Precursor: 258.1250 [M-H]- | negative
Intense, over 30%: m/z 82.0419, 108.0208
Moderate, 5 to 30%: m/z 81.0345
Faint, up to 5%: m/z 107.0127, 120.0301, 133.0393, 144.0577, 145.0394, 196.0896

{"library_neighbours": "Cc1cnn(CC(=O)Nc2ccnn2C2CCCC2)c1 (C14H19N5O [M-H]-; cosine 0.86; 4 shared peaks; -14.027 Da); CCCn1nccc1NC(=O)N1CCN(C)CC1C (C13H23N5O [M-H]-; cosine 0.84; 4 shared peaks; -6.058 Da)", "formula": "C14H17N3O2", "fragments": "108.0208 C4H2N3O-, 82.0419 C3H4N3-, 81.0345 C5H5O-", "smiles": "Cc1occc1C(=O)Nc1ccnn1C1CCCC1", "instrument": "Bruker timsTOF Pro 2", "collision_energy": "60 eV", "ccs": "163.4"}
